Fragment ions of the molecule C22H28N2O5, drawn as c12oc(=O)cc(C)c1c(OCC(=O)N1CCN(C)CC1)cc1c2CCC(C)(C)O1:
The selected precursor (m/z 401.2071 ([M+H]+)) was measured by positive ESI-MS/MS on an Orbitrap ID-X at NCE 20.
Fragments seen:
- +++, above 30% of base peak: 401.2073 [C22H29N2O5+]
- ++, 5-30%: 97.0758 [C5H9N2+],99.0913 [C5H11N2+],101.1067 [C5H13N2+],140.0940 [C7H12N2O+],141.1020 [C7H13N2O+],345.1448 [C18H21N2O5+]
